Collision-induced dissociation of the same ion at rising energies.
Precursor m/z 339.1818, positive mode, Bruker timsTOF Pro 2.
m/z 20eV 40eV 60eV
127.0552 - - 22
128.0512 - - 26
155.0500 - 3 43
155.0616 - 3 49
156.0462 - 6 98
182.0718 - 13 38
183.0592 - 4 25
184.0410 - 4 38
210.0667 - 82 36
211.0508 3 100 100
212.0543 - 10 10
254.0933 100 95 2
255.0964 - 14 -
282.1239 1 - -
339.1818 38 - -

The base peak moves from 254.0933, C14H12N3O2+, at the lowest energy to 211.0508, C12H7N2O2+, at the highest.
Identify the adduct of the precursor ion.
[M+H]+
Fragment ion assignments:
254.0933 C14H12N3O2+; 211.0508 C12H7N2O2+; 210.0667 C12H8N3O+; 182.0718 C11H8N3+; 155.0616 C10H7N2+
MolecularFormula:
C19H22N4O2
Structure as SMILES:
CCN(CCNC(=O)c1c[nH]nc1-c1cc2ccccc2o1)C1CC1
